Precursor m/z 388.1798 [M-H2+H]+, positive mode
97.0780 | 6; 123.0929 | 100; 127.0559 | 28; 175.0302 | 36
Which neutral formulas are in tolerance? C21H28ClN3O2 (+3.0 ppm), C14H30F3N5S2 (-3.3 ppm), C15H28F4N3O2P (+6.8 ppm), C14H33ClN3O5P (+9.1 ppm); 78 CHNOPSFCl formulas within 10 ppm
Elemental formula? C21H28ClN3O2
Formula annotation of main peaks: 175.0302 C11H8Cl+, 127.0559 C10H7+, 123.0929 C7H11N2+
Deduced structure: CCc1nn(C)c(CC)c1CC(=O)NC1(Cc2ccc(Cl)cc2)CCOC1
Instrument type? Bruker timsTOF Pro 2
CE: 60 eV
CCS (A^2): 204.1
